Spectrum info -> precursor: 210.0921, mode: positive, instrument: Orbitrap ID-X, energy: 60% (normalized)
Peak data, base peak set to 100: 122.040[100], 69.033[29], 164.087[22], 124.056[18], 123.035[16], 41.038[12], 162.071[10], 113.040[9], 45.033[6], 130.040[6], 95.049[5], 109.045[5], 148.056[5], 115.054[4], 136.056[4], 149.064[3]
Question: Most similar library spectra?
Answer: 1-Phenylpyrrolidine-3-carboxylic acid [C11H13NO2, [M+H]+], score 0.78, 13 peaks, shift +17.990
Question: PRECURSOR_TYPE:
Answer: [M+H]+
Question: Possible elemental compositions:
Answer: C11H12FNO2 (-1.8 ppm), C6H13ClFN5 (+2.3 ppm), C14H11NO (+3.6 ppm)
Question: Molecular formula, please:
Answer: C11H12FNO2
Question: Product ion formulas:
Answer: 164.087 C10H11FN+; 124.056 C7H7FN+; 122.040 C7H5FN+; 69.033 C4H5O+; 41.038 C3H5+
Question: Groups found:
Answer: carboxylic acid, aniline nitrogen, benzene ring, pyrrolidine, aryl fluoride
Question: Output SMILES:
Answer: O=C(O)C1CCN(c2ccccc2F)C1
